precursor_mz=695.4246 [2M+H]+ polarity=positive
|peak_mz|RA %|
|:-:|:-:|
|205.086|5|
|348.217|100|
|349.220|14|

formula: C20H29NO4
precursor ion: C40H59N2O8+
groups: amide, alcohol, benzene ring, pyrrolidine
smiles: CC(C)C1(CO)CCN(C(=O)c2ccc(OC3CCOCC3)cc2)C1
instrument: Bruker timsTOF Pro 2
collision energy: 40 eV
ccs: 280.3
